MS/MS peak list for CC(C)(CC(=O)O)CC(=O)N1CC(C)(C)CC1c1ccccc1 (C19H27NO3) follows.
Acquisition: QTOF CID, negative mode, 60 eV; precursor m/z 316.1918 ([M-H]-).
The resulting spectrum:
major: 156.0812, 117.0349, 97.0663
moderate: 160.0784, 144.0432, 119.0498, 118.0654, 77.0416
